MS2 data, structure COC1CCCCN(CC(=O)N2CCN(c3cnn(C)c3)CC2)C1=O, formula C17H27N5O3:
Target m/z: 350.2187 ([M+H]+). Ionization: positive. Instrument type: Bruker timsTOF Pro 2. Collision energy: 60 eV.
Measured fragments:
| m/z | intensity |
| ---: | ---: |
| 77.039 | 2 |
| 79.055 | 5 |
| 80.050 | 5 |
| 81.057 | 6 |
| 94.065 | 2 |
| 95.060 | 3 |
| 96.081 | 60 |
| 98.097 | 100 |
| 106.066 | 2 |
| 124.088 | 6 |
| 128.108 | 65 |
| 167.130 | 2 |
| 184.098 | 4 |
Collision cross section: 177.9
